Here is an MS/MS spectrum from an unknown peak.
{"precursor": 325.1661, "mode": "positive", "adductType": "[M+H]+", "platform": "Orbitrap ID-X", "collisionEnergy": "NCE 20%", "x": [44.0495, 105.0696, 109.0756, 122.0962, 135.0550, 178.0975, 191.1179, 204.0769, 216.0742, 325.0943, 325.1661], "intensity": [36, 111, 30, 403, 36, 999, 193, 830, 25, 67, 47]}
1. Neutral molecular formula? C18H20N4O2
2. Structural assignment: C(=O)(NCCc1ccccc1)NCCn1cc(-c2ccco2)cn1
